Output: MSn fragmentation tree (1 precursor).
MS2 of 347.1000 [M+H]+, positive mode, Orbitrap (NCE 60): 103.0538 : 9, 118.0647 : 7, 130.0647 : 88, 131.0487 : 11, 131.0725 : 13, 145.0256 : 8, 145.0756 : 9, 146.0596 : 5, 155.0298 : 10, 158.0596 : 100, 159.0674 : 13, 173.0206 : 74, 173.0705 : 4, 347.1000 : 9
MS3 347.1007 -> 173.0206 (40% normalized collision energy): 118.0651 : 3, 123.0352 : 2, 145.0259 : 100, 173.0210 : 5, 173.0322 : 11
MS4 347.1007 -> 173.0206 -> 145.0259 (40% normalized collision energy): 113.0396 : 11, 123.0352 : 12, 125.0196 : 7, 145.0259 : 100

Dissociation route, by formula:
C18H14F3N2O2+ -(C10H10N2O)-> C8H4F3O+ -(CO)-> C7H4F3+
- what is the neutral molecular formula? C18H13F3N2O2
- Can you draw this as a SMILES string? O=C(NCc1ccc(-c2ccco2)nc1)c1cccc(C(F)(F)F)c1
